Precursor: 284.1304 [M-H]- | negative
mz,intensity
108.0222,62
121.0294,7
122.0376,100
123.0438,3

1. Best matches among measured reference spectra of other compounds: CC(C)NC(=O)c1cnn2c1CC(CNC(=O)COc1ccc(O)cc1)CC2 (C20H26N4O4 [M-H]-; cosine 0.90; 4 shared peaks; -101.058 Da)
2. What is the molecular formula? C17H19NO3
3. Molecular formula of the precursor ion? C17H18NO3-
4. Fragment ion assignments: 122.0376 C7H6O2-, 121.0294 C7H5O2-, 108.0222 C6H4O2-
5. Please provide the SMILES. C(Oc1ccc(O)cc1)C(=O)NCCCc1ccccc1
6. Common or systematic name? 2-(4-hydroxyphenoxy)-N-(3-phenylpropyl)acetamide
7. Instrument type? Bruker timsTOF Pro 2
8. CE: 60 eV
9. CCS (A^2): 168.9
